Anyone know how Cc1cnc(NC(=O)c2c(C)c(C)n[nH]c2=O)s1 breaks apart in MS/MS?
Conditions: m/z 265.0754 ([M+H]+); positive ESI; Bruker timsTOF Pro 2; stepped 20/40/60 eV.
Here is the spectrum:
(73.0107 72);(77.0389 89);(80.0497 38);(88.0217 41);(95.0494 196);(115.0328 874) C4H7N2S+;(123.0557 55) C6H7N2O+;(141.0122 21) C5H5N2OS+;(151.0509 1000) C7H7N2O2+;(247.0650 69) C11H11N4OS+;(265.0759 776) C11H13N4O2S+
